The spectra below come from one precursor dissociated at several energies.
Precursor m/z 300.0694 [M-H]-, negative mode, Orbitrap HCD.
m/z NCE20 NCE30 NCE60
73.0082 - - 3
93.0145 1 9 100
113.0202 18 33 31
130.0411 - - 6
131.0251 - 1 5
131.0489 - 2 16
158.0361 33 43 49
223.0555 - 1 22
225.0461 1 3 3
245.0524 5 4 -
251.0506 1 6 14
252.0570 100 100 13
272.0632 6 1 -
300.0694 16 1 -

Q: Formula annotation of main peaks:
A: 113.0202 C6H3F2-, 93.0145 C6H2F-
Q: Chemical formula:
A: C14H9F2N5O
Q: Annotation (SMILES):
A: O=C(Nc1ccc(-n2cnnn2)cc1)c1ccc(F)cc1F
